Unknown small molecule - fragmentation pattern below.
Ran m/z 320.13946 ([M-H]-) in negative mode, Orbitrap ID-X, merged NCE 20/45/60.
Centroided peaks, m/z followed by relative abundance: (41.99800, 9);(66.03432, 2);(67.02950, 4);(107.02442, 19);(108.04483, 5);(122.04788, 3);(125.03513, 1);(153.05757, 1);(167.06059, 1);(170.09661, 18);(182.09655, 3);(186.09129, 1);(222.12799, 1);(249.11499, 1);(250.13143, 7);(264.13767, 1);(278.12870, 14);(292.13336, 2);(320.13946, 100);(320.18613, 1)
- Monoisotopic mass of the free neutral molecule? 321.1477
- Which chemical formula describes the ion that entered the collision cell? C19H18N3O2-
- Assign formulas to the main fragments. 278.12870 C17H16N3O-; 182.09655 C13H12N-; 170.09661 C12H12N-; 108.04483 C6H6NO-; 107.02442 C5H3N2O-; 41.99800 CNO-
- m/z 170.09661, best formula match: C12H12N-
- Anyone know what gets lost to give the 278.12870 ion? C2H2O
- Substructure-indicative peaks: 41.99800 = cyanate
- Suggest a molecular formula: C19H19N3O2
- How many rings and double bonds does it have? 12
- Substructure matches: amide; benzene ring; pyridine; furan
- Suggested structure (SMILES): CCCc1cc(C(=O)NN=Cc2ccc(C)o2)c2ccccc2n1
